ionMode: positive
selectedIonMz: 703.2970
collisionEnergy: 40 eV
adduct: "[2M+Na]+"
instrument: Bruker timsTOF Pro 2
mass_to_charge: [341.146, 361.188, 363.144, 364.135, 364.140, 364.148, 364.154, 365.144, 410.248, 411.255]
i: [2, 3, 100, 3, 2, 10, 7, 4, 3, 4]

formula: C18H20N4O3
precursor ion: C36H40N8NaO6+
